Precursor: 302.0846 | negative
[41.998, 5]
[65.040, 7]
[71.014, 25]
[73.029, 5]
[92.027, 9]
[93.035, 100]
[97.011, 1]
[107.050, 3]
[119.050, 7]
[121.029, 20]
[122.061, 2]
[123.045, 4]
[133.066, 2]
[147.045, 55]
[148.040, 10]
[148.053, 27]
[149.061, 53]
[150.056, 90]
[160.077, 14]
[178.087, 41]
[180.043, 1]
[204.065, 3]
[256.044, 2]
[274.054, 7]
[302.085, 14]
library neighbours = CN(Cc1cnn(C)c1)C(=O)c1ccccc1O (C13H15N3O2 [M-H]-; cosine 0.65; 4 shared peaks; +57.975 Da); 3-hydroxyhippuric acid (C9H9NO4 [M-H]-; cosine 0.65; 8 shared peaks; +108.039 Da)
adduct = [M-H]-
candidate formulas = C10H18N5O2PS (0.0 ppm), C8H21N3O5S2 (-1.3 ppm), C14H19F2NS2 (-2.7 ppm), C16H17NO3S (-3.4 ppm); 24 CHNOPSFCl formulas within 5 ppm
formula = C16H17NO3S
fragments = 178.087 C10H12NO2-, 150.056 C8H8NO2-, 149.061 C9H9O2-, 147.045 C9H7O2-, 93.035 C6H5O-
smiles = O=C(Cc1cccs1)NCC1(O)CCOc2ccccc21
instrument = Orbitrap ID-X, MSn scans merged into one pseudo-MS2
collision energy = stepped or merged NCE 20/30/40/60
